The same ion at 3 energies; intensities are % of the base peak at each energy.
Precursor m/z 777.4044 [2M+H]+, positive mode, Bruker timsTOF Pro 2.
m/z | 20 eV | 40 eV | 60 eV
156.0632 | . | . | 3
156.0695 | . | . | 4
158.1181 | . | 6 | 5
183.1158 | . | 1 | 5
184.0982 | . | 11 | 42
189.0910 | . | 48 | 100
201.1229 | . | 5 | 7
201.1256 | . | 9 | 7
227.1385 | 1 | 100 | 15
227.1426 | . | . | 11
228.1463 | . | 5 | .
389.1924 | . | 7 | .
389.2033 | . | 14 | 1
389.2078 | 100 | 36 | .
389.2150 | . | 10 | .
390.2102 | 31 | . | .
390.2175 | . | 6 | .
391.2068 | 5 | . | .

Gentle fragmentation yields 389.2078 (C21H29N2O5+) as the main ion, while stronger fragmentation makes 189.0910 (C12H13O2+) the main ion.
{"fragments": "389.2078 C21H29N2O5+, 227.1385 C11H19N2O3+, 189.0910 C12H13O2+, 184.0982 C9H14NO3+", "formula": "C21H28N2O5", "smiles": "CCOc1cccc2cc(C(C)NC(=O)N3CCOC4(CCOCC4)C3)oc12"}
